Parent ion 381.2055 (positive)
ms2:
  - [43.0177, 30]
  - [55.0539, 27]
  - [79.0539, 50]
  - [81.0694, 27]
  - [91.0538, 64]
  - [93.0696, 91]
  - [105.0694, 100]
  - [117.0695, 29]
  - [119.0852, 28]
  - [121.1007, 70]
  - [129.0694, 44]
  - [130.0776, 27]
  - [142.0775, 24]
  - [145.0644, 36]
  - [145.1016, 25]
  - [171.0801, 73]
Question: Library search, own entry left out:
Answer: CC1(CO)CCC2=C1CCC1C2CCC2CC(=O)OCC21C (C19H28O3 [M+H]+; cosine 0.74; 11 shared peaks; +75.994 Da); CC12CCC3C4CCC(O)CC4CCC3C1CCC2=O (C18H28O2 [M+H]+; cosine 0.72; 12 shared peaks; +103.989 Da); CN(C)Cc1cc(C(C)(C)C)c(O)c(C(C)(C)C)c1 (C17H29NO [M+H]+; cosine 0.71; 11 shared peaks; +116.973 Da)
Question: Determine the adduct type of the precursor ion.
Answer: [M+H-H2O]+
Question: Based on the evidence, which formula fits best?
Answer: C24H30O5
Question: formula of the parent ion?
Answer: C24H29O4+
Question: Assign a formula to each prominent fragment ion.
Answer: 171.0801 C12H11O+; 145.0644 C10H9O+; 129.0694 C10H9+; 121.1007 C9H13+; 105.0694 C8H9+; 93.0696 C7H9+; 91.0538 C7H7+; 79.0539 C6H7+
Question: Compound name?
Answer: beraprost
Question: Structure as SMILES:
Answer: CC#CCC(C)C(O)C=CC1C(O)CC2Oc3c(CCCC(=O)O)cccc3C21
Question: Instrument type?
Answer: Orbitrap ID-X
Question: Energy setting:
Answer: NCE 60
